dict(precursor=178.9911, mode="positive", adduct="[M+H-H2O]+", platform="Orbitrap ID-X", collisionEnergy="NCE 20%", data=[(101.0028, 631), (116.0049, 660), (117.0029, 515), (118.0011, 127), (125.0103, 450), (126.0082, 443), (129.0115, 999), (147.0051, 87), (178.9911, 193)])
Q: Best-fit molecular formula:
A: C7H4N2O3S
Q: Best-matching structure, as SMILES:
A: O=C(O)c1cnc2sccn2c1=O
